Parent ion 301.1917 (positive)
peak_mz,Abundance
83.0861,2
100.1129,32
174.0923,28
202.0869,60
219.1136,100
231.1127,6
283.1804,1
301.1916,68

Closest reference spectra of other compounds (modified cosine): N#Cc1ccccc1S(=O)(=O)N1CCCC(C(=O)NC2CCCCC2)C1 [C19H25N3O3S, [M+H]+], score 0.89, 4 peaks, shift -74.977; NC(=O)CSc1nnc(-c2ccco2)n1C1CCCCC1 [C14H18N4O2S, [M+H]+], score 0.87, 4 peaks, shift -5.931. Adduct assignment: [M+H-CH3OH]+. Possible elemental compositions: C12H28N8OS (-0.1 ppm), C19H28N2O3 (+1.9 ppm), C17H33O4P (-3.0 ppm), C9H26F2N8O3 (+3.1 ppm), C13H29N6O2P (+5.0 ppm); 18 CHNOPSFCl formulas within 10 ppm. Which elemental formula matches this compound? C19H28N2O3. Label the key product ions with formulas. 219.1136 C12H15N2O2+, 202.0869 C12H12NO2+, 100.1129 C6H14N+. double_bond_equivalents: 7. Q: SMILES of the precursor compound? CCC(CC)(CNC(=O)Cc1cccc(N2CCCC2=O)c1)OC. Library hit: N-(2-ethyl-2-methoxybutyl)-2-[3-(2-oxopyrrolidin-1-yl)phenyl]acetamide. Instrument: Bruker timsTOF Pro 2. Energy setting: 20 eV. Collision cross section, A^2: 171.3.
